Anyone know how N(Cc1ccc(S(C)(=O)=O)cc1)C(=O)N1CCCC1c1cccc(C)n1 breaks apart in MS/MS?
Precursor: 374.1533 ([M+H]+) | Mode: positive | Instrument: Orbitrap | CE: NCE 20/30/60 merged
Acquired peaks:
W ≤ 5 % at m/z 133.0886 [C9H11N+] / 144.0808 [C10H10N+] / 132.0808 [C9H10N+] / 374.1536 [C19H24N3O3S+].
M 5–30 % at m/z 189.1022 [C11H13N2O+] / 146.0964 [C10H12N+] / 134.0964 [C9H12N+] / 131.0729 [C9H9N+] / 70.0650 [C4H8N+].
S > 30 % at m/z 163.1229 [C10H15N2+] / 94.0650 [C6H8N+].
